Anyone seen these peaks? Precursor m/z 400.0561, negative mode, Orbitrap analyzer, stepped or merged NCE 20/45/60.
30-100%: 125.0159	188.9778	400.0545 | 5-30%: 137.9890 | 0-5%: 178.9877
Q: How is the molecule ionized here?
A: [M-H]-
Q: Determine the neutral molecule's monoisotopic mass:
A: 401.0635
Q: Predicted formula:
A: C16H20ClN3O3S2
Q: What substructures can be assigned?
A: amide, sulfonamide, benzene ring, thiazole, aryl chloride
Q: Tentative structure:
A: CCN(CC)C(=O)Cc1csc(NS(=O)(=O)c2cccc(Cl)c2C)n1
